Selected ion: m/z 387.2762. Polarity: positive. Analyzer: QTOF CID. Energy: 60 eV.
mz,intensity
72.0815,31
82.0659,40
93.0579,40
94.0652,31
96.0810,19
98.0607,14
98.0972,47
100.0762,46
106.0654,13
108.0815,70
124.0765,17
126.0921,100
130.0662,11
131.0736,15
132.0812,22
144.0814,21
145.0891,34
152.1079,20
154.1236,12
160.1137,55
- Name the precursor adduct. [M+H]+
- Provide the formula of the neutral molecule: C22H34N4O2
- Functional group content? amide; tertiary amine; aniline nitrogen; benzene ring; piperidine
- Structure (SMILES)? NC(=O)C1CCCN(Cc2ccccc2NC2CCN(C3CCOC3)CC2)C1
